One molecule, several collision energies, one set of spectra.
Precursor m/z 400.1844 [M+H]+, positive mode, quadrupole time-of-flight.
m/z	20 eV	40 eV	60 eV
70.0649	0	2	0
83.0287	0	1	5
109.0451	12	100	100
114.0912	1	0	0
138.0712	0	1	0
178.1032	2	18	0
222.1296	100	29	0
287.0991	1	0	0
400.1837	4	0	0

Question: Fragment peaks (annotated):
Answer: 109.0451 C7H6F+
Question: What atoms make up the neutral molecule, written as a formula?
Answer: C22H23F2N3O2
Question: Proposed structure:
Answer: c1(Cc2noc(CN(Cc3ccc(F)cc3)C3CCOCC3)n2)cccc(F)c1
